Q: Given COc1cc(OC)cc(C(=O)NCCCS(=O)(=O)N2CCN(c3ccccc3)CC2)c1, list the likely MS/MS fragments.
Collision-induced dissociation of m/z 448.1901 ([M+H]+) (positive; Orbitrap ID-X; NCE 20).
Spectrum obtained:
big peaks [>30%]:
163.123 [C10H15N2+]	165.055 [C9H9O3+]	286.074 [C12H16NO5S+]	448.189 [C22H30N3O5S+]
mid-size peaks [5-30%]:
222.112 [C12H16NO3+]	384.227
small peaks [<5%]:
161.107 [C10H13N2+]	162.115 [C10H14N2+]	164.071 [C9H10NO2+]
